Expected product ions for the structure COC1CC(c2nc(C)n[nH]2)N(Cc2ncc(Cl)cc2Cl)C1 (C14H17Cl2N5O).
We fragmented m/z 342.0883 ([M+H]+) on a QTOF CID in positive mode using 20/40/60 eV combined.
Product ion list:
73.0532 ; intensité 2 | 80.0502 ; intensité 3 <C5H6N+> | 84.0563 ; intensité 5 <C3H6N3+> | 123.9954 ; intensité 14 <C6H3ClN+> | 125.0030 ; intensité 9 | 132.9616 ; intensité 2 | 133.0640 ; intensité 4 | 134.0718 ; intensité 7 <C7H8N3+> | 147.9722 ; intensité 4 <C5H4Cl2N+> | 159.9722 ; intensité 78 <C6H4Cl2N+> | 173.9877 ; intensité 2 <C7H6Cl2N+> | 195.1247 ; intensité 2 <C9H15N4O+> | 200.9988 ; intensité 3 <C8H7Cl2N2+> | 227.0144 ; intensité 61 <C10H9Cl2N2+> | 233.0248 ; intensité 3 <C9H11Cl2N2O+> | 259.0406 ; intensité 46 <C11H13Cl2N2O+> | 310.0625 ; intensité 6 <C13H14Cl2N5+> | 342.0889 ; intensité 100 <C14H18Cl2N5O+>
CCS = 176.1
